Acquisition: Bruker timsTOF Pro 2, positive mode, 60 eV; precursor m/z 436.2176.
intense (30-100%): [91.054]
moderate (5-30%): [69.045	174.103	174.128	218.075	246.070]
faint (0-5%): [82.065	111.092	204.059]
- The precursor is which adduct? [M+H]+
- Composition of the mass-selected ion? C24H30N5OS+
- Which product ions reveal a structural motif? 91.054 = benzyl/tropylium
- Top-ranked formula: C24H29N5OS
- Number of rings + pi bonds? 13
- Substructures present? amide; tertiary amine; thioether; benzene ring; piperidine
- Canonical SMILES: Cc1ccc(-n2c(C)nnc2SCC(=O)NC2CCN(Cc3ccccc3)CC2)cc1
- Name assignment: N-(1-benzylpiperidin-4-yl)-2-{[5-methyl-4-(4-methylphenyl)-4H-1,2,4-triazol-3-yl]sulfanyl}acetamide
